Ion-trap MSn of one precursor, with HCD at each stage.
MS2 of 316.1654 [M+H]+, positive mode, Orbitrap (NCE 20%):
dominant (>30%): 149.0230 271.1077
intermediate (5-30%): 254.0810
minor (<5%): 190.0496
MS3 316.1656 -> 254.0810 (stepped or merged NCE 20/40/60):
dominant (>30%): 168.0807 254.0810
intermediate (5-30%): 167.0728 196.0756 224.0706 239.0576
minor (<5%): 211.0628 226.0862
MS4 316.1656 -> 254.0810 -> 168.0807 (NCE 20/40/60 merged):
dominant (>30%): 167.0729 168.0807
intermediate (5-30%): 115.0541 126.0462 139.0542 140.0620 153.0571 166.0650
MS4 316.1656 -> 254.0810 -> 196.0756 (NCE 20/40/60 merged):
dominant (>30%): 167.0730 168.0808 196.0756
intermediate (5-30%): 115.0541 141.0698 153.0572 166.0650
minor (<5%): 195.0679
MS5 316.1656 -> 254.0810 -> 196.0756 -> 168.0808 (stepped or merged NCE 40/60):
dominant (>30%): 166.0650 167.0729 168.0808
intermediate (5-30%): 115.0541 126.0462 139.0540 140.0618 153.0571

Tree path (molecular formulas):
C17H22N3O3+ -(C2H10N2)-> C15H12NO3+ -(C2H2O2)-> C13H10NO+ -(CO)-> C12H10N+
Q: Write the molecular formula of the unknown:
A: C17H21N3O3
Q: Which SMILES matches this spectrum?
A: CN(C)C(CNC(=O)c1ccc2c(c1)OCO2)c1cccn1C
